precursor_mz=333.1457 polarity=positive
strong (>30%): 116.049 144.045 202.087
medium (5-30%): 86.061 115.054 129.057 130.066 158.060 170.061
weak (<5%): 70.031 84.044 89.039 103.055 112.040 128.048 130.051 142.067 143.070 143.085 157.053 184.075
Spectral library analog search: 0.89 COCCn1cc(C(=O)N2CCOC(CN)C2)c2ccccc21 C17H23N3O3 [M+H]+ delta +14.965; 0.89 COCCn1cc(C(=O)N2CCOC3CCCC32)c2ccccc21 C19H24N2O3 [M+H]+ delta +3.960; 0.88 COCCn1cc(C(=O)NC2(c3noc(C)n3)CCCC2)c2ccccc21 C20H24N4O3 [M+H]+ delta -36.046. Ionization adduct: [M+H]+. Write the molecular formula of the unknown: C17H20N2O5. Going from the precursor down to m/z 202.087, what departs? C5H9NO3. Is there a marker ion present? 130.066 = indolylmethyl (quinolinium). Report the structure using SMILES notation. COCCn1cc(C(=O)N2CCOC(C(=O)O)C2)c2ccccc21. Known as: 4-[1-(2-methoxyethyl)-1H-indole-3-carbonyl]morpholine-2-carboxylic acid. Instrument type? Bruker timsTOF Pro 2. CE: 60 eV. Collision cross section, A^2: 175.0.
